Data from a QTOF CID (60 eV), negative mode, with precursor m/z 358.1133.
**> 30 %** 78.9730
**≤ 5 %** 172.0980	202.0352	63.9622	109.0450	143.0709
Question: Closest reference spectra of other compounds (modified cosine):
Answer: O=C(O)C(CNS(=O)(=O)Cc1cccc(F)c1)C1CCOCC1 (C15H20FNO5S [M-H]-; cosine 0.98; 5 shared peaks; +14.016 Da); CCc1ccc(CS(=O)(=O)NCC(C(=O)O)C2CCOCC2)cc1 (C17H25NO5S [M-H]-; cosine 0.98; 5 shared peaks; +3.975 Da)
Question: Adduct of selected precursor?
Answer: [M-H]-
Question: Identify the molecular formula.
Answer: C16H22FNO5S
Question: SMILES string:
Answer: Cc1ccc(CS(=O)(=O)NCC(C(=O)O)C2CCOCC2)cc1F
